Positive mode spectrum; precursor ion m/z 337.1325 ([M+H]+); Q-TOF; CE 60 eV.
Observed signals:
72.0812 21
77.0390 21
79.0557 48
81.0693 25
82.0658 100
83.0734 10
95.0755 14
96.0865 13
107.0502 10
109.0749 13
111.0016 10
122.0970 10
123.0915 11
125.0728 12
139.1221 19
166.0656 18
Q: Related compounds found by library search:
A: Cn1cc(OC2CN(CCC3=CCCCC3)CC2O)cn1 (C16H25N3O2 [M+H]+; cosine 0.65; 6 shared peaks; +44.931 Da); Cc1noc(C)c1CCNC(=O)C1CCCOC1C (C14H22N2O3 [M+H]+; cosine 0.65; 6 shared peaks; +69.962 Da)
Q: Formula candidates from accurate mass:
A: C17H21ClN2O3 (+3.4 ppm), C14H25ClN2O3S (-6.6 ppm), C22H21ClO (-8.5 ppm); 65 CHNOPSFCl formulas within 10 ppm
Q: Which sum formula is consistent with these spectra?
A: C17H21ClN2O3
Q: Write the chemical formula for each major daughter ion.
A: 139.1221 C8H15N2+; 109.0749 C6H9N2+; 95.0755 C6H9N+; 82.0658 C5H8N+; 81.0693 C6H9+; 79.0557 C6H7+; 77.0390 C6H5+; 72.0812 C4H10N+
Q: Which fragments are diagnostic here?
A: 77.0390 = phenyl
Q: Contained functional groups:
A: amide; lactam; benzene ring; pyrrolidine; aryl chloride
Q: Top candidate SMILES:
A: CC(C)(Oc1ccc(Cl)cc1)C(=O)N1C2CCC1CC(=O)NC2
